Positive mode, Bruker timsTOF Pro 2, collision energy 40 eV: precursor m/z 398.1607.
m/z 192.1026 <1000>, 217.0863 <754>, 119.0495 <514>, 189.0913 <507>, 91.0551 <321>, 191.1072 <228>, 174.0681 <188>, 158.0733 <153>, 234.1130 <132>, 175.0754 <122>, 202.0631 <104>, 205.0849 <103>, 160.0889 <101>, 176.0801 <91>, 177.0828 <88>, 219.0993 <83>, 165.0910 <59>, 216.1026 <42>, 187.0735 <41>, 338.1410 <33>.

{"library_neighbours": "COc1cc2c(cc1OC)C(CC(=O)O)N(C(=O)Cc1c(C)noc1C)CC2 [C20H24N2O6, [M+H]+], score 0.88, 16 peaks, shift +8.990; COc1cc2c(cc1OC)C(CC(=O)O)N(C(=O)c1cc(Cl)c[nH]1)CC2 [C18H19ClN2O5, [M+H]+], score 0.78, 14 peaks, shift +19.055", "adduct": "[M+H]+", "neutral_mass": "397.1525", "formula": "C22H23NO6", "precursor_ion": "C22H24NO6+", "diagnostic_ions": "91.0551 = benzyl/tropylium", "groups": "carboxylic acid, amide, methoxy, benzene ring", "smiles": "c1(OC)cc2c(cc1OC)C(CC(=O)O)N(C(=O)C1Cc3ccccc3O1)CC2", "name": "2-[2-(2,3-dihydro-1-benzofuran-2-carbonyl)-6,7-dimethoxy-1,2,3,4-tetrahydroisoquinolin-1-yl]acetic acid"}
